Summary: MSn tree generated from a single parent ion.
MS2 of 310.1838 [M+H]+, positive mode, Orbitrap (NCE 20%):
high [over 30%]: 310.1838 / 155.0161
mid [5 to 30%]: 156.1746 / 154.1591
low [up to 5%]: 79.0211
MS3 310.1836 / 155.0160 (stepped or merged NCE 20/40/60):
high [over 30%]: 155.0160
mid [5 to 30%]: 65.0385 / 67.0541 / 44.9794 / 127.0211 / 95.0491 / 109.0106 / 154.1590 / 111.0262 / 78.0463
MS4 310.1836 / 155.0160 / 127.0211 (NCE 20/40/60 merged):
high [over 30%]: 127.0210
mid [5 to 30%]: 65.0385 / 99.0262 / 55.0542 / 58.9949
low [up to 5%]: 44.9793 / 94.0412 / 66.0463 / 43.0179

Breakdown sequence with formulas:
C17H28NO2S+, minus C10H21N gives C7H7O2S+, minus CO gives C6H7OS+
Write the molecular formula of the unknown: C17H27NO2S. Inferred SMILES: Cc1sc(C(=O)O)cc1CN1CCCC(C(C)(C)C)CC1.
